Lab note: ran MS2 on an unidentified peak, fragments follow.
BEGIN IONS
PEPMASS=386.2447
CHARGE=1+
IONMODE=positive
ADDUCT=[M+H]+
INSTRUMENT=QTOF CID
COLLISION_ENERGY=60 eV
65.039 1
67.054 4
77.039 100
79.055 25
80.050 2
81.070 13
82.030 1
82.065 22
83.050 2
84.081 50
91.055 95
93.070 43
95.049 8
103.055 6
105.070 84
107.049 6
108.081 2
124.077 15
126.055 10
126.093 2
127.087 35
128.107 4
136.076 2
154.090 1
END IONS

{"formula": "C22H31N3O3", "smiles": "O=C(CCc1ccccc1)N1CCC(NC(=O)N2CCC3(CCO3)CC2)CC1"}
